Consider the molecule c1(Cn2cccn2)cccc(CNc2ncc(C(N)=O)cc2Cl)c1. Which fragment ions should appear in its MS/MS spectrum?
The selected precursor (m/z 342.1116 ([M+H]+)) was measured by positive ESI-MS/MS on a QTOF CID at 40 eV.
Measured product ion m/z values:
[103.0549, 79] <C8H7+>; [120.0817, 276] <C8H10N+>; [144.0817, 182]; [155.0014, 212] <C6H4ClN2O+>
[156.0690, 132] <C10H8N2+>; [170.0847, 93] <C11H10N2+>; [171.0925, 799] <C11H11N2+>; [182.0122, 181] <C7H5ClN3O+>
[193.0767, 50] <C13H9N2+>; [229.0534, 105] <C13H10ClN2+>; [238.0983, 175] <C14H12N3O+>; [257.0480, 198] <C14H10ClN2O+>
[258.0460, 122] <C13H9ClN3O+>; [259.0503, 118] <C13H10ClN3O+>; [273.0668, 70] <C14H12ClN3O+>; [274.0750, 1000] <C14H13ClN3O+>
Collision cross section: 173.3
